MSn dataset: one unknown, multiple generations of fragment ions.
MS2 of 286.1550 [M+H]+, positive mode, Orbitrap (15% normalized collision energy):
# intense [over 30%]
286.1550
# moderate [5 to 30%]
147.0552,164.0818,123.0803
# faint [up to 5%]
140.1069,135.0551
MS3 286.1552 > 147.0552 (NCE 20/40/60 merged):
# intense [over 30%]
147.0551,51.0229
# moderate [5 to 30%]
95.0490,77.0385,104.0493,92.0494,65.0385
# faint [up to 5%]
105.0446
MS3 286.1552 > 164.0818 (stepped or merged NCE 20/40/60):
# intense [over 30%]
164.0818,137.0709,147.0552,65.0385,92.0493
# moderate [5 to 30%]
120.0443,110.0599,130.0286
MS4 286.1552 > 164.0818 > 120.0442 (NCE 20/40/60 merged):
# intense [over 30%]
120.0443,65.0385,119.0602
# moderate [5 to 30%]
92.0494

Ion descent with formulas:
C16H20N3O2+ -(C8H13NO)-> C8H7N2O+
C16H20N3O2+ -(C8H10O)-> C8H10N3O+ -(CH4N2)-> C7H6NO+
{"formula": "C16H19N3O2", "smiles": "Nc1noc2cc(CNC(=O)C3CC34CCCC4)ccc12"}
